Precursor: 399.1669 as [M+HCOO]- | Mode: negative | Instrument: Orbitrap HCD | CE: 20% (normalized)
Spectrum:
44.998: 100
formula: C19H22N4O3
precursor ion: C20H23N4O5-
smiles: CCc1nnc(C2CC(O)CN2C(=O)Cn2cc(C)c3ccccc32)o1
name: 1-[(2R,4R)-2-(5-ethyl-1,3,4-oxadiazol-2-yl)-4-hydroxypyrrolidin-1-yl]-2-(3-methyl-1H-indol-1-yl)ethan-1-one
